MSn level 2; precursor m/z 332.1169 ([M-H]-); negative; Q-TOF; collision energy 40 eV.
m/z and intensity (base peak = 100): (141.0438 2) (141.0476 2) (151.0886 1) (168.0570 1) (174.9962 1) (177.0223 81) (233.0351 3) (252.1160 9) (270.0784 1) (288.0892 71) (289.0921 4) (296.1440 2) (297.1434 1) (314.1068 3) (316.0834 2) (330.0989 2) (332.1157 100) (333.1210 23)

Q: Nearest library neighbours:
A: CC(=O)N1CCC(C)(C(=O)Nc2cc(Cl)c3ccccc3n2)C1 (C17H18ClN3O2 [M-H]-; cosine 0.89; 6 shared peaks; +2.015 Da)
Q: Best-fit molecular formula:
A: C17H20ClN3O2
Q: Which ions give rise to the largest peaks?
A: 288.0892 C15H15ClN3O-; 177.0223 C9H6ClN2-
Q: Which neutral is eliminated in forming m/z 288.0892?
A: C2H4O
Q: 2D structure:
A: CC(O)C1CCN(C(=O)c2cc(-c3ccccc3Cl)[nH]n2)CC1
